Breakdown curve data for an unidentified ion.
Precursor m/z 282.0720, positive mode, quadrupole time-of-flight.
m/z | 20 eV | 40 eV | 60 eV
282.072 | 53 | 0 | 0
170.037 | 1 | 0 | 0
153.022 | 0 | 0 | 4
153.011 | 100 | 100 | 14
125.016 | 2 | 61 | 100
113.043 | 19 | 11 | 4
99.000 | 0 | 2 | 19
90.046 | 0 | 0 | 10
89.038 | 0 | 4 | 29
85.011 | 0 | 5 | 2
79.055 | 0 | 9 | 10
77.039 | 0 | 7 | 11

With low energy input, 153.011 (C8H6ClO+) is the prominent product ion; with high energy input, 125.016 (C7H6Cl+) is.
adduct	[M+H-H2O]+
fragments	153.011 C8H6ClO+, 125.016 C7H6Cl+, 113.043 C6H9S+, 90.046 C7H6+, 89.038 C7H5+, 77.039 C6H5+
formula	C14H18ClNO2S
smiles	Cc1ccc(C(=O)NCC2(O)CCSCC2)cc1Cl
name	3-chloro-N-[(4-hydroxythian-4-yl)methyl]-4-methylbenzamide
